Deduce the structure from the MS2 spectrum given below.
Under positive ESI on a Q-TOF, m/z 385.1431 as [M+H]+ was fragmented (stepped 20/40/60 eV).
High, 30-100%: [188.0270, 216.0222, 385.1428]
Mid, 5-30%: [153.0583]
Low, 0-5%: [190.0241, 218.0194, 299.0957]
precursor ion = C20H22ClN4O2+
fragments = 299.0957 C17H16ClN2O+; 216.0222 C12H7ClNO+; 188.0270 C11H7ClN+; 153.0583 C11H7N+
formula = C20H21ClN4O2
groups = amide, urea, benzene ring, pyridine, piperidine, aryl chloride
smiles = O=C(c1cc(-c2ccccn2)ccc1Cl)N1CCCC(N2CCNC2=O)C1
name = 1-{1-[2-chloro-5-(pyridin-2-yl)benzoyl]piperidin-3-yl}imidazolidin-2-one
